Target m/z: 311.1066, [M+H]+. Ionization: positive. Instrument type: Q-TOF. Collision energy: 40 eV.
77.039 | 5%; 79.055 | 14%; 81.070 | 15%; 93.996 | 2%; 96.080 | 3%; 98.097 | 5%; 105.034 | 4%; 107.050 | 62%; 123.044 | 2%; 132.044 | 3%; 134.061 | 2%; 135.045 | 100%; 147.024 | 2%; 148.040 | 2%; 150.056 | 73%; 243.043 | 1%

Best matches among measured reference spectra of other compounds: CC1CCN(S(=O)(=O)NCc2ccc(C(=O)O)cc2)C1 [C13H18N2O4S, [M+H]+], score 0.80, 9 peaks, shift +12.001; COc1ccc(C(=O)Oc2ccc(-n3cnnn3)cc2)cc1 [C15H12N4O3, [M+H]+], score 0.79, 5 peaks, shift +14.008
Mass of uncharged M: 310.0987
Molecular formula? C14H18N2O4S
Do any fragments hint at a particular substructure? 105.034 = benzoyl, 77.039 = phenyl
Structural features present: carboxylic acid; sulfonamide; benzene ring; piperidine; pyrrolidine
Propose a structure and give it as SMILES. O=S(=O)(NCc1ccc(C(=O)O)cc1)N1CC2CCC1C2
